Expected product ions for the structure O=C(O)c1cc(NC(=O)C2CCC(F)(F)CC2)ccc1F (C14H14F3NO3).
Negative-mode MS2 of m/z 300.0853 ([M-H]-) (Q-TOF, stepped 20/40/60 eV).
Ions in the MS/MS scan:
large, 30-100%:
256.0959 [C13H13F3NO-]
medium, 5-30%:
90.0342 [C6H4N-] 110.0415 [C6H5FN-] 236.0891 [C13H12F2NO-]
small, 0-5%:
196.0772 216.0787 [C13H12O3-] 216.0852
Collision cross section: 173.8
